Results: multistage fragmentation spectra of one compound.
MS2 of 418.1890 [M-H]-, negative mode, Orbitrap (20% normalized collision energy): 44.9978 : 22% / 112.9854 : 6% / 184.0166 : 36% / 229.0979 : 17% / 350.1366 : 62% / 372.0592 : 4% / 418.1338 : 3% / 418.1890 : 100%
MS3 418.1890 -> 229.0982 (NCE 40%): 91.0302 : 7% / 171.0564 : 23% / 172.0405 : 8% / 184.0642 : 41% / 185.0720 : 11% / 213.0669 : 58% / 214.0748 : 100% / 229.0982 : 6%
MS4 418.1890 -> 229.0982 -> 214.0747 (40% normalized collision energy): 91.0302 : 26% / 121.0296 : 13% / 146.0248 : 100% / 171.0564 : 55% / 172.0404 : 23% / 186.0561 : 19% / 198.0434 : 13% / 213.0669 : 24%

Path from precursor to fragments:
C23H24N5O3- -(C10H11N3O)-> C13H13N2O2- -(CH3)-> C12H10N2O2-
1. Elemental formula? C23H25N5O3
2. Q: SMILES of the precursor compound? COc1cc(OC)cc(-c2cccc(NC(=O)C3CCN(c4cnccn4)CC3)n2)c1
